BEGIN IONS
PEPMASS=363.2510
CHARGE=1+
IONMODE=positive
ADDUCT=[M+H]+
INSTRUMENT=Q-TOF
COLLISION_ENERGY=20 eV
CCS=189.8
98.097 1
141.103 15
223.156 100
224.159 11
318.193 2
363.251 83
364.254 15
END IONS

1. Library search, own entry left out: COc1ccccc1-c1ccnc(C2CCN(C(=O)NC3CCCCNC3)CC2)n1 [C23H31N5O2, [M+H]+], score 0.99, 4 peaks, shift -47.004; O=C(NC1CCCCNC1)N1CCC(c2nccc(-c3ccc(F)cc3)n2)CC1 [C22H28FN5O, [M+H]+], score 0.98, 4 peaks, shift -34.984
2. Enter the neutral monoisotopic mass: 362.2430
3. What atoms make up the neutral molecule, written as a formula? C18H30N6O2
4. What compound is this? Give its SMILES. CC(=O)NCC1CN(C(=O)NCC2(N(C)C)CC2)CC1c1cncn1C
